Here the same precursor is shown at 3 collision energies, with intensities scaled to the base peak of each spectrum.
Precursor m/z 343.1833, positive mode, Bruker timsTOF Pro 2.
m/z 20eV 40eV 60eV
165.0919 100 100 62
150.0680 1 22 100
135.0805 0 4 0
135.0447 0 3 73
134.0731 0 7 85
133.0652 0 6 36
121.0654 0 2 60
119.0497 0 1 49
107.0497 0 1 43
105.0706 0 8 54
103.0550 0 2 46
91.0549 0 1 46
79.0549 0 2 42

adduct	[M+H]+
fragments	150.0680 C9H10O2+, 134.0731 C9H10O+, 133.0652 C9H9O+, 119.0497 C8H7O+, 107.0497 C7H7O+
formula	C17H24F2N2O3
smiles	c1(C(C)NC(=O)NC2CCC(F)(F)CC2)ccc(OC)c(OC)c1
name	1-(4,4-difluorocyclohexyl)-3-[1-(3,4-dimethoxyphenyl)ethyl]urea
